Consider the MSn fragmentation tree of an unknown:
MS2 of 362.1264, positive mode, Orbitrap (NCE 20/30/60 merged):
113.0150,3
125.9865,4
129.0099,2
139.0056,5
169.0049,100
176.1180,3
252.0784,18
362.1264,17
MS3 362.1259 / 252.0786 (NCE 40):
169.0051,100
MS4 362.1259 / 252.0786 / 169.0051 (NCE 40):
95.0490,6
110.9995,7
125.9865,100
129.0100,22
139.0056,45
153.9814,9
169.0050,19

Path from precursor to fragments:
C18H21ClN3O3+, minus C5H6N2O gives C13H15ClNO2+, minus C5H9N gives C8H6ClO2+
Question: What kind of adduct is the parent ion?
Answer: [M+H]+
Question: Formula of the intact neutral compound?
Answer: C18H20ClN3O3
Question: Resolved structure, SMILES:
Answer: COc1ccc(Cl)cc1C(=O)N1CCC(COc2ccc(C)nn2)C1
Question: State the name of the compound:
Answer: 3-{[1-(5-chloro-2-methoxybenzoyl)pyrrolidin-3-yl]methoxy}-6-methylpyridazine
